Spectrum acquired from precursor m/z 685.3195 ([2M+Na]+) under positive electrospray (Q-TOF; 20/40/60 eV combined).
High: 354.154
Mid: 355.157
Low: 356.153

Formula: C16H21N5O3
Fragments: 354.154 C16H21N5NaO3+
